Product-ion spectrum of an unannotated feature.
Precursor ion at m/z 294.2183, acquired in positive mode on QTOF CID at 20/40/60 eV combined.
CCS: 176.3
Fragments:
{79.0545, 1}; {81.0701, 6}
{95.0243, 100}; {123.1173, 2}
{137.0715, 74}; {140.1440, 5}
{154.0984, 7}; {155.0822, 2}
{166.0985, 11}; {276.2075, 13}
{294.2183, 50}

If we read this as [M+H]+, the neutral should be 294.2183 - 1.0073 = 293.2110 Da.
Entry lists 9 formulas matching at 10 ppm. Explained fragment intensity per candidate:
C16H27N3O2 +2.4 ppm, 100%
C14H32NO3P -3.3 ppm, 13%
C11H28ClN7 +5.3 ppm, 87%
Result: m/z 276.2075 explained (C16H26N3O+, C16H27N3O2); not explained (C11H28ClN7).
Assigned: C16H27N3O2; ppm error +2.4; rings + double bonds 5.
Sub-formulas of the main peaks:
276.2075 C16H26N3O+, loss of water (H2O)
166.0985 C8H12N3O+, loss of C8H16O
154.0984 C7H12N3O+, loss of C9H16O
140.1440 C9H18N+, loss of C7H10N2O2
137.0715 C7H9N2O+, loss of C9H19NO
95.0243 C4H3N2O+, loss of C12H25NO
81.0701 C6H9+, loss of C10H19N3O2
Q: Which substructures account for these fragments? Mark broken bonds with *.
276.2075 *CC(CNC(=O)c1ccn(C(C)C)n1)C1CCCCC1
166.0985 *CNC(=O)c1ccn(C(C)C)n1
154.0984 *NC(=O)c1ccn(C(C)C)n1
140.1440 *CC(CN*)C1CCCCC1
Structure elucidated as CC(C)n1ccc(C(=O)NCC(CO)C2CCCCC2)n1; its formula is C16H27N3O2.
